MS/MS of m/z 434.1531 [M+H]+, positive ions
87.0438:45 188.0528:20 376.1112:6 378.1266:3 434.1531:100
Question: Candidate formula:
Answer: C24H23N3O3S
Question: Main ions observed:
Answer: 378.1266 C21H20N3O2S+, 376.1112 C21H18N3O2S+, 188.0528 C11H10NS+, 87.0438 C4H7O2+
Question: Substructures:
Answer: benzene ring, thiazole
Question: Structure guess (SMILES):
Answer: Cc1ccc(-c2csc(Cn3nc(CC4OCCCO4)c4ccccc4c3=O)n2)cc1
Question: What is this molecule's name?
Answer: PHT-7.3
Question: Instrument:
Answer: Orbitrap ID-X
Question: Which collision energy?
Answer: NCE 20
